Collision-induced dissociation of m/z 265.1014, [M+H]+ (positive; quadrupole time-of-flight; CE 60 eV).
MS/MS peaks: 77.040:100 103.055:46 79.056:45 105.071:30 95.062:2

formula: C13H16N2O2S
smiles: CCc1nccn1S(=O)(=O)c1ccc(C)c(C)c1
